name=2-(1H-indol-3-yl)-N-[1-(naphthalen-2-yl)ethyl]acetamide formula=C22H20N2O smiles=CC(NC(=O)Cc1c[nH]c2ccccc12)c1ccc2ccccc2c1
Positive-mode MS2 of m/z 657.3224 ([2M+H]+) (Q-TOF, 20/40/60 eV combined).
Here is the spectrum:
130.0656:0.28 C9H8N+
155.0862:1.00 C12H11+
158.0613:0.03 C10H8NO+
175.0873:0.33 C10H11N2O+
329.1649:0.89 C22H21N2O+
CCS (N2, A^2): 245.9
